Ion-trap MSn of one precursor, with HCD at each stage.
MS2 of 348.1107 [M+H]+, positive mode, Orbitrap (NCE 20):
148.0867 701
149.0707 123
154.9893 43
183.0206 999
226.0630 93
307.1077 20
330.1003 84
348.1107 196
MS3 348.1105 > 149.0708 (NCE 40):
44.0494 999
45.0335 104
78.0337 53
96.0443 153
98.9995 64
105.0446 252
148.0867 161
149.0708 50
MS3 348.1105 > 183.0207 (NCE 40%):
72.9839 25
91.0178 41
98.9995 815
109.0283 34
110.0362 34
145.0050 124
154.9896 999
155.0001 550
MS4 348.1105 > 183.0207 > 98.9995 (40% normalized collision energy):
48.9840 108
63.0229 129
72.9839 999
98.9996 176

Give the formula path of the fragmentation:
C17H19ClN3O3+ -(C9H10ClNO2)-> C8H9N2O+
C17H19ClN3O3+ -(C8H11N3O)-> C9H8ClO2+ -(C4H4O2)-> C5H4Cl+
{"formula": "C17H18ClN3O3", "name": "N-{2-[(3-chloro-4-ethoxybenzoyl)amino]ethyl}-2-pyridinecarboxamide", "smiles": "c1ccnc(C(=O)NCCNC(=O)c2ccc(OCC)c(Cl)c2)c1"}
